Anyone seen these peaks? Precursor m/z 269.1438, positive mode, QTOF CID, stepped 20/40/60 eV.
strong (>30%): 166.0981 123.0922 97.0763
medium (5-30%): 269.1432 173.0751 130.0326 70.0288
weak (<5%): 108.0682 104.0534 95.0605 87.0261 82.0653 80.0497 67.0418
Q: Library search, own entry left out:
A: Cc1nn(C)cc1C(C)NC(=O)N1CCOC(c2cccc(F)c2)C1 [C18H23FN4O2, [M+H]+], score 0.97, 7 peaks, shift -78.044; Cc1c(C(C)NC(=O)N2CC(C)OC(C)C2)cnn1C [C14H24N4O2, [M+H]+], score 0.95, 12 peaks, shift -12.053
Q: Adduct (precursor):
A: [M+H]+
Q: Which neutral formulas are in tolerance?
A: C12H20N4OS (+2.8 ppm), C14H18F2N2O (-8.2 ppm), C14H21ClN2O (+8.5 ppm); 17 CHNOPSFCl formulas within 10 ppm
Q: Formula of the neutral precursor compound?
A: C12H20N4OS
Q: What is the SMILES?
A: O=C(NC(C)c1cn(C)nc1C)N1CCSCC1
